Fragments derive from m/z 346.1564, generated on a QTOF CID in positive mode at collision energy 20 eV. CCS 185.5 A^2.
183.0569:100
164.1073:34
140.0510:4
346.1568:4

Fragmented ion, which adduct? [M+H]+. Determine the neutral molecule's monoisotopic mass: 345.1489. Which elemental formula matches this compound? C18H20FN3O3. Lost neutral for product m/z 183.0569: C10H13NO. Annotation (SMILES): COc1ccnc(CNC(=O)N2CCC(Oc3ccccc3)C2)c1F. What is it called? (3S)-N-[(3-fluoro-4-methoxypyridin-2-yl)methyl]-3-phenoxypyrrolidine-1-carboxamide.
